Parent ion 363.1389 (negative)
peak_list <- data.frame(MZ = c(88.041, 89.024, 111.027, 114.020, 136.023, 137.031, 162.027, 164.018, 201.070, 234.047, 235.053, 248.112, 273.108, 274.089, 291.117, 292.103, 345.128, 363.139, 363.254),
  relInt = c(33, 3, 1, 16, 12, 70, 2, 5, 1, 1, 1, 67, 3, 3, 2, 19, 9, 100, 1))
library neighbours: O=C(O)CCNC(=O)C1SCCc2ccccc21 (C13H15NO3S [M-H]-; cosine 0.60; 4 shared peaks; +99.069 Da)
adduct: [M-H]-
formula: C18H24N2O4S
fragments: 345.128 C18H21N2O3S-; 292.103 C15H18NO3S-; 248.112 C14H18NOS-; 164.018 C8H6NOS-; 137.031 C7H7NS-; 136.023 C7H6NS-; 114.020 C4H4NO3-; 88.041 C3H6NO2-
smiles: CC(OC(=O)c1c(NC(=O)C2CCCCC2)sc2c1CCC2)C(N)=O
instrument: Bruker timsTOF Pro 2
collision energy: 20/40/60 eV combined
ccs: 190.0
